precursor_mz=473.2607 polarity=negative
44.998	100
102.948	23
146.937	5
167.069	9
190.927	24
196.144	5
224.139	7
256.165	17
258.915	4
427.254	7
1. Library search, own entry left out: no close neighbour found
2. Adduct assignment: [M+HCOO]-
3. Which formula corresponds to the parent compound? C20H36N4O6
4. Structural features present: ester, methoxy, urea, piperazine
5. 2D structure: CC(CC)C(NC(=O)N1CCN(C(=O)NC(C(=O)OC)C(C)CC)CC1)C(=O)OC
6. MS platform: Orbitrap ID-X
7. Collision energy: stepped or merged NCE 15/20/60
